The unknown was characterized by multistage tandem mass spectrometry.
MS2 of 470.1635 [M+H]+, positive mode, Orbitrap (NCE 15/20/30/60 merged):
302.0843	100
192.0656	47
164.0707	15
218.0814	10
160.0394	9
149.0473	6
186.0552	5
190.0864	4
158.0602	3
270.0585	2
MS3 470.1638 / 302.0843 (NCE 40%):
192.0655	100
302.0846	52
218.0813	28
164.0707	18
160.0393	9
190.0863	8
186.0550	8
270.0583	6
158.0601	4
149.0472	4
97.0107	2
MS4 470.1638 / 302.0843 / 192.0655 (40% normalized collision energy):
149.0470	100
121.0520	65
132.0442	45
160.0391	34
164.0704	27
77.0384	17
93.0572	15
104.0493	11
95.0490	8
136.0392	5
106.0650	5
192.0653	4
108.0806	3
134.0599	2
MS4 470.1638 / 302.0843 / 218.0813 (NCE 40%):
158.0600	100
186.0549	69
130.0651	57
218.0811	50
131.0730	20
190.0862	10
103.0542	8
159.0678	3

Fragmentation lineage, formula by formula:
C25H28NO6S+, minus C9H12O3 gives C16H16NO3S+, minus C6H6S gives C10H10NO3+
C25H28NO6S+, minus C9H12O3 gives C16H16NO3S+, minus C4H4S gives C12H12NO3+
- Assigned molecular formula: C25H27NO6S
- Which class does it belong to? Organoheterocyclic compounds > Quinolines and derivatives > Phenylquinolines
- SMILES: COC(=O)C1=C(C)NC2=C(C(=O)CC(c3cccs3)C2)C1c1ccc(OC)c(OC)c1OC
